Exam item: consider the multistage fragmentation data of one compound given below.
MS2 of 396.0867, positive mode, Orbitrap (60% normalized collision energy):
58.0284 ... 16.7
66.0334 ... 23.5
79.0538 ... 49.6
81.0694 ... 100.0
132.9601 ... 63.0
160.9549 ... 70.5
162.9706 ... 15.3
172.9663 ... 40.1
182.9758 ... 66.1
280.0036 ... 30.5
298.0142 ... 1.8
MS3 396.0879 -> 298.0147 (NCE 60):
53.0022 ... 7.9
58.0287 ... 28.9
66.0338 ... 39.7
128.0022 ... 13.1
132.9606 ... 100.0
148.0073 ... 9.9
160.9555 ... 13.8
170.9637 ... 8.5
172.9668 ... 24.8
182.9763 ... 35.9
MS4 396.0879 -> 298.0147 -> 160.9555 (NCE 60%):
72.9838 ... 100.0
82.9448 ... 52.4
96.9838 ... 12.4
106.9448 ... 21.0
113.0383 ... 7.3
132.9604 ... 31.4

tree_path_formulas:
C18H20Cl2N3O3+ -(C6H10O)-> C12H10Cl2N3O2+ -(C6H7N3O)-> C6H3Cl2O+
Question: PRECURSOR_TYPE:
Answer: [M+H]+
Question: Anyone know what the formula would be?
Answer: C18H19Cl2N3O3
Question: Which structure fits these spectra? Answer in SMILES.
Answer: CN(CC1(O)CCCC1)C(=O)c1ccc(Oc2cccc(Cl)c2Cl)nn1
